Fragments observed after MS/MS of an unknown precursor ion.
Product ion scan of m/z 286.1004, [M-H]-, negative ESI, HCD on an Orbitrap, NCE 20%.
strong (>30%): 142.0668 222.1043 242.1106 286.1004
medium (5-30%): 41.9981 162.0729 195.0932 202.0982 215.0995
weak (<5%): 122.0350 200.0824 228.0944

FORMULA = C12H15F2N3O3
SMILES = O=C(O)Cn1cc(NC(=O)C2CCC(F)(F)CC2)cn1
